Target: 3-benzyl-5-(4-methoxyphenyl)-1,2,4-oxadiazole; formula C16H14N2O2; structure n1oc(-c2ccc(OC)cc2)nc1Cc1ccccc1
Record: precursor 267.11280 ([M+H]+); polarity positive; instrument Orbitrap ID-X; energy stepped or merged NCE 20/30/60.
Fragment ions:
- Intense, above 30% of base peak: 91.05382; 135.04364
- Moderate, 5-30%: 92.02527; 95.04874; 125.05930; 267.11291
- Faint, below 5%: 65.03827; 77.03823; 79.05385; 105.04435
